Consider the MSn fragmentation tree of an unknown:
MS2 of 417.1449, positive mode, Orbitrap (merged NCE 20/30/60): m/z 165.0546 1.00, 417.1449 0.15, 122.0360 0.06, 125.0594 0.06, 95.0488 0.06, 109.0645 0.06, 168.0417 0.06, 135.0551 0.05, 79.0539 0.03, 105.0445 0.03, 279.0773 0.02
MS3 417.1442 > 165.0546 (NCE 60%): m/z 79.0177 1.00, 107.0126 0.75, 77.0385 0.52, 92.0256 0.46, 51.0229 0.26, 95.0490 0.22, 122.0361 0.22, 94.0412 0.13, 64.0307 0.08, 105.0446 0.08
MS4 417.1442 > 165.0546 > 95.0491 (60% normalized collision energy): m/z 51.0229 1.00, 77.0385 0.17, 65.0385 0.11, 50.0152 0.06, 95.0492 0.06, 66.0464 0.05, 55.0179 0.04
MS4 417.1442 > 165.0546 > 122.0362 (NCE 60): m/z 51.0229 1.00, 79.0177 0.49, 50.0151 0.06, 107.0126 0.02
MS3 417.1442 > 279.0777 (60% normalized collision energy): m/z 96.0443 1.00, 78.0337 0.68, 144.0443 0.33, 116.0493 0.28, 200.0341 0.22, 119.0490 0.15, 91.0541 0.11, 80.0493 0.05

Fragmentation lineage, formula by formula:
C24H21N2O5+ -(C15H12N2O2)-> C9H9O3+ -(C3H2O2)-> C6H7O+
C24H21N2O5+ -(C15H12N2O2)-> C9H9O3+ -(C2H3O)-> C7H6O2+
C24H21N2O5+ -(C8H10O2)-> C16H11N2O3+
Question: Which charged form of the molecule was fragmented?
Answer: [M+H]+
Question: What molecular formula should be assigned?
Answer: C24H20N2O5
Question: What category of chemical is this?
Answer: Organic oxygen compounds > Organooxygen compounds
Question: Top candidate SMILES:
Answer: COc1ccc(OC)c(C(=O)c2oc3cc(NC(=O)c4ccccn4)ccc3c2C)c1
